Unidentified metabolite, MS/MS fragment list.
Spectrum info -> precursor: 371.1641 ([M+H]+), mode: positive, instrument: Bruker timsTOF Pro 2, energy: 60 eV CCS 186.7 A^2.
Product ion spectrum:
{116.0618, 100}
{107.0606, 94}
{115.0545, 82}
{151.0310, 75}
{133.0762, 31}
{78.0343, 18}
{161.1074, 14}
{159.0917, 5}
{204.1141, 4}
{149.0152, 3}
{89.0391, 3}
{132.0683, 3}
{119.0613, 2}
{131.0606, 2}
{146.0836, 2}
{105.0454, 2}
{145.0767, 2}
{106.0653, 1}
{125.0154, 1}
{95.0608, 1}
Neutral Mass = 370.1560
Precursor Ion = C20H24ClN4O+
Fragments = 116.0618 C9H8+, 115.0545 C9H7+, 107.0606 C6H7N2+
Formula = C20H23ClN4O
Rdbe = 11
Groups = aniline nitrogen; urea; benzene ring; pyridine; piperidine; aryl chloride
Smiles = O=C(NC1CCN(c2ccccn2)CC1)NC1CCc2cc(Cl)ccc21
